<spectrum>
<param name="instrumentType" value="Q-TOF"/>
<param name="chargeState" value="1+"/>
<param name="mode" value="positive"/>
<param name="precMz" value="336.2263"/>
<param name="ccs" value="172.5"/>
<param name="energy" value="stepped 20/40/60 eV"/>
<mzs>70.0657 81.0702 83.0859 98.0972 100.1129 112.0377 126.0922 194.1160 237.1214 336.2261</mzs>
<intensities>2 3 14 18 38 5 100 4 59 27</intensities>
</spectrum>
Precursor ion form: [M+H]+. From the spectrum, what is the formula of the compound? C16H28F3N3O. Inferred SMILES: C1CN(CC(F)(F)F)CCC1CCNC(=O)N1CCCCC1C.
